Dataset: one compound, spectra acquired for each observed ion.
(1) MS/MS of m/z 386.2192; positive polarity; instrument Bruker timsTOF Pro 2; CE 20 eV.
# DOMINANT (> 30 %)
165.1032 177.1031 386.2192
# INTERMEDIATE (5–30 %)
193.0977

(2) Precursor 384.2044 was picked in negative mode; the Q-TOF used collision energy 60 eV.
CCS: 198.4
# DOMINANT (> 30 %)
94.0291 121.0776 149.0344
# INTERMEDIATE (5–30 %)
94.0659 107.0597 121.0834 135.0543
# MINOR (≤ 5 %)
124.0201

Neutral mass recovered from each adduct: 385.2119 from 386.2192 as [M+H]+, 385.2117 from 384.2044 as [M-H]-.
Neutral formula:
C20H27N5O3
Q: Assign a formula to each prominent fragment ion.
from the [M+H]+ precursor, 193.0977 C10H13N2O2+, 177.1031 C10H13N2O+, 165.1032 C9H13N2O+
Propose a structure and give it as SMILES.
C1c2c(nn(C)c2C(=O)NCc2cccnc2N2CCOCC2)C(C)OC1C
